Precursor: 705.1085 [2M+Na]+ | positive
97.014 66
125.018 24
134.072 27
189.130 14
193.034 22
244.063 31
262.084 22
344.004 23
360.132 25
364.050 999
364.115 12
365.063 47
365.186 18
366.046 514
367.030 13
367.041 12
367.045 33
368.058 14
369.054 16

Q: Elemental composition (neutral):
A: C14H16ClN3O3S
Q: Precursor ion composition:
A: C28H32Cl2N6NaO6S2+
Q: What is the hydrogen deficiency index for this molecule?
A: 8
Q: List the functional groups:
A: amide, sulfone, benzene ring, pyrazole, aryl chloride
Q: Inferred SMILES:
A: CS(=O)(=O)CCC(=O)Nc1cnn(Cc2ccc(Cl)cc2)c1
Q: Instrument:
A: Bruker timsTOF Pro 2
Q: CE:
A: 60 eV
Q: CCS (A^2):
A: 239.7
